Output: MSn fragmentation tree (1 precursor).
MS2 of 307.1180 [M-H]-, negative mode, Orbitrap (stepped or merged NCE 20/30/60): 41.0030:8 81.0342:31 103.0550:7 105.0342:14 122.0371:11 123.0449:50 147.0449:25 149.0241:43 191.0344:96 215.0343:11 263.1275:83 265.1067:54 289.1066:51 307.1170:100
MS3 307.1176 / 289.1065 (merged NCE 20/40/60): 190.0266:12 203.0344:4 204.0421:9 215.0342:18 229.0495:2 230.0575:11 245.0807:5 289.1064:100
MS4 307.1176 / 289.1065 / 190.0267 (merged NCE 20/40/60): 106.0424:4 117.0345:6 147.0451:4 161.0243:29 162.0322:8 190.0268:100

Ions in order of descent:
C16H19O6-, minus H2O gives C16H17O5-
{"formula": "C16H20O6", "smiles": "CC1CCCC(O)CC(=O)c2c(O)cc(O)cc2CC(=O)O1", "reported_from": "Penicillium citreonigrum, Alternaria tomato, among others"}
